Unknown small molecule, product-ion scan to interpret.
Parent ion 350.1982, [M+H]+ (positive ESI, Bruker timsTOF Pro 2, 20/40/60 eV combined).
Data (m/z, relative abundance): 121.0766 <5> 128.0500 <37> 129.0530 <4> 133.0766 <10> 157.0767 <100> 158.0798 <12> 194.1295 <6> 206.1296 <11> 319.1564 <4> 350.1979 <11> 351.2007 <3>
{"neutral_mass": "349.1903", "precursor_ion": "C20H24N5O+", "fragments": "206.1296 C11H16N3O+; 194.1295 C10H16N3O+; 157.0767 C10H9N2+; 133.0766 C8H9N2+; 128.0500 C9H6N+", "formula": "C20H23N5O", "rdbe": "12", "groups": "lactam; aniline nitrogen; benzene ring; pyridine; pyrazole", "smiles": "CN1C(=O)CCC(CNc2ccc3ccccc3n2)C1c1cnn(C)c1"}
